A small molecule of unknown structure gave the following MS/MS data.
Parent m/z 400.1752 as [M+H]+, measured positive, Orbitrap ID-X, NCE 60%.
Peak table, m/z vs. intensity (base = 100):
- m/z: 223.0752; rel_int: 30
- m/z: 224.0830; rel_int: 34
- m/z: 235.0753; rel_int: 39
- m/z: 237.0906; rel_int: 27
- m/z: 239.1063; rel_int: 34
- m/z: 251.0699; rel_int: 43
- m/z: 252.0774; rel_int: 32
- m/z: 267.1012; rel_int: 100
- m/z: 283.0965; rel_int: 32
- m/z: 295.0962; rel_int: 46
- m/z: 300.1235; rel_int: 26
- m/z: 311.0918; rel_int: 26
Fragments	295.0962 C18H15O4+; 267.1012 C17H15O3+; 251.0699 C16H11O3+; 235.0753 C16H11O2+; 224.0830 C15H12O2+
Formula	C22H25NO6
Np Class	Alkaloids; Tyrosine alkaloids
Smiles	COc1cc2c(c(OC)c1OC)-c1ccc(OC)c(=O)cc1C(NC(C)=O)CC2
Name	colchicine
Main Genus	Colchicum
